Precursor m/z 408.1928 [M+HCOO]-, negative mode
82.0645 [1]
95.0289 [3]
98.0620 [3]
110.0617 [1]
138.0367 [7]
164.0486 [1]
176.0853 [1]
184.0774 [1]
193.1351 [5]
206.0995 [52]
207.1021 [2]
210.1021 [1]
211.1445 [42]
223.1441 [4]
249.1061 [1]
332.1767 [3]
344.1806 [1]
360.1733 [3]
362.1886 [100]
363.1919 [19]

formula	C19H26FN3O3
neutral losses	CH2O2 (formic acid from the adduct) to 362.1886
smiles	O=C(NCCN1CCOCC1)C1CCCN(C(=O)c2ccc(F)cc2)C1
name	1-(4-fluorobenzoyl)-N-[2-(morpholin-4-yl)ethyl]piperidine-3-carboxamide
instrument	Bruker timsTOF Pro 2
collision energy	40 eV
ccs	193.8
